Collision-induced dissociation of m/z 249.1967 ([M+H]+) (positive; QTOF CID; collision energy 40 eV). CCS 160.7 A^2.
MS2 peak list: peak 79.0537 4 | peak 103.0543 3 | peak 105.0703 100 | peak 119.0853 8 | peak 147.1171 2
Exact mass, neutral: 248.1889. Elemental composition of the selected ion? C15H25N2O+. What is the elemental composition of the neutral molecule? C15H24N2O. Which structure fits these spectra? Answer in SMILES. Cc1ccccc1C(C)(C)CNC(=O)C(C)(C)N. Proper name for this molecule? 2-amino-2-methyl-N-[2-methyl-2-(2-methylphenyl)propyl]propanamide.
